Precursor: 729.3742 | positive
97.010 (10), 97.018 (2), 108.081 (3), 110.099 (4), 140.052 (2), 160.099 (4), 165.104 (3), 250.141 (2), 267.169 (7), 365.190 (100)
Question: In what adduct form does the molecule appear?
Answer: [2M+H]+
Question: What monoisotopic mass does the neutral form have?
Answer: 364.1821
Question: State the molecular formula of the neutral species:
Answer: C19H28N2O3S
Question: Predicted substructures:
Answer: amide, secondary amine, piperidine, thiophene
Question: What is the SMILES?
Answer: O=C(COCC1CCOC1)N(Cc1ccsc1)C1CC12CCNCC2
Question: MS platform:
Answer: Bruker timsTOF Pro 2
Question: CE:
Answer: 60 eV
Question: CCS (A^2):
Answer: 274.0
